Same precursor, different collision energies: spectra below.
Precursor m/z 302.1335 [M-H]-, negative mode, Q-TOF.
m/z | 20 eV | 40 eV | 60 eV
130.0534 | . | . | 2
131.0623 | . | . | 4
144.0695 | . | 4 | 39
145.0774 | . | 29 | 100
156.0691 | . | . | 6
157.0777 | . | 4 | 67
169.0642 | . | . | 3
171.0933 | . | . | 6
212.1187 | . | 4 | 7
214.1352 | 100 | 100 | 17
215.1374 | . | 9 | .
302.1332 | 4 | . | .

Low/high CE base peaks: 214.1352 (C13H16N3-) / 145.0774 (C9H9N2-).
1. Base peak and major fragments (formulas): 214.1352 C13H16N3-; 157.0777 C10H9N2-; 145.0774 C9H9N2-; 144.0695 C9H8N2-
2. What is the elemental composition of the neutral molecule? C16H21N3OS
3. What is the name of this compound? 1-[3-(5-methyl-1H-1,3-benzodiazol-2-yl)piperidin-1-yl]-2-(methylsulfanyl)ethan-1-one
4. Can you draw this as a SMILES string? CSCC(=O)N1CCCC(c2nc3cc(C)ccc3[nH]2)C1
